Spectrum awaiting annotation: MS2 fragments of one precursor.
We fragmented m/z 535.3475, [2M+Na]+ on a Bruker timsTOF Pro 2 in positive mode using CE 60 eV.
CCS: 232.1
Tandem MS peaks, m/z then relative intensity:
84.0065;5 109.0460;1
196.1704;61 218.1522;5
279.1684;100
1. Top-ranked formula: C13H24N2O3
2. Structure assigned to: 2-[2-(4,4-dimethylcyclohexyl)acetamido]ethyl carbamate
3. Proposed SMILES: CC1(C)CCC(CC(=O)NCCOC(N)=O)CC1
